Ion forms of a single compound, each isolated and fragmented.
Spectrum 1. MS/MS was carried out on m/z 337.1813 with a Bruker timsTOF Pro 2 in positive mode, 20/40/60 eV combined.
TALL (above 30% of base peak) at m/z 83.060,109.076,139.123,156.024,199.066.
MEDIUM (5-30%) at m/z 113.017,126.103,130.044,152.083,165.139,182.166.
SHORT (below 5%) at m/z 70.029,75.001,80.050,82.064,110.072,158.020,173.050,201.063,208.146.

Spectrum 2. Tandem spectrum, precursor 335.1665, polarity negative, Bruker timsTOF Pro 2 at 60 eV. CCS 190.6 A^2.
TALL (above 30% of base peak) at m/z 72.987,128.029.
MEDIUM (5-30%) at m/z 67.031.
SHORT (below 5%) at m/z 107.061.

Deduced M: 336.1740 from 337.1813 as [M+H]+; 336.1738 from 335.1665 as [M-H]-.
1. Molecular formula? C15H24N6OS
2. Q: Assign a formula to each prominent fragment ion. from the [M+H]+ precursor, 199.066 C7H11N4OS+; 156.024 C5H6N3OS+; 139.123 C8H15N2+; 109.076 C6H9N2+; 83.060 C4H7N2+
3. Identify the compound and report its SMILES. CCc1nnc(NC(=O)NC(C)c2cn(C(C)(C)C)nc2C)s1
